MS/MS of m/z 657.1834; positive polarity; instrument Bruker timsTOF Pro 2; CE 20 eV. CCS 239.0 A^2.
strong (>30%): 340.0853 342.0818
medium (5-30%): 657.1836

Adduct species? [2M+Na]+. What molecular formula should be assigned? C13H20ClN3O2S. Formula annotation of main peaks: 340.0853 C13H20ClN3NaO2S+.
